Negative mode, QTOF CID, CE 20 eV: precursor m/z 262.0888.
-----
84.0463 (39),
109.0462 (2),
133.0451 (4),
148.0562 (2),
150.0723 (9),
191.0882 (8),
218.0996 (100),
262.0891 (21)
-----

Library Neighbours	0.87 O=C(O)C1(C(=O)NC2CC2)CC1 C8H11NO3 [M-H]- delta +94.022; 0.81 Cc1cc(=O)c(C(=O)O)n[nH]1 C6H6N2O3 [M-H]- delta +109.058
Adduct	[M-H]-
Neutral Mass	263.0958
Formula	C14H14FNO3
Smiles	Fc1cccc(C2CC2NC(=O)C2(C(=O)O)CC2)c1
